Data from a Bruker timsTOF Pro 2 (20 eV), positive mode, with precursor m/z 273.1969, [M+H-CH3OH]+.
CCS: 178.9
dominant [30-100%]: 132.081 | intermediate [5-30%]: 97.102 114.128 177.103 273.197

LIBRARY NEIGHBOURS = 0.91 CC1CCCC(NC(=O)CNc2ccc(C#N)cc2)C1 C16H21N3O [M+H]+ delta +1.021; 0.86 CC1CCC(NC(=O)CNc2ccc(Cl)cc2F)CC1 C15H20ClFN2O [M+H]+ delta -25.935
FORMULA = C18H28N2O2
FRAGMENTS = 177.103 C10H13N2O+, 132.081 C9H10N+, 114.128 C7H16N+, 97.102 C7H13+
SMILES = COC(C)c1cccc(NCC(=O)NC2CCCCC2C)c1
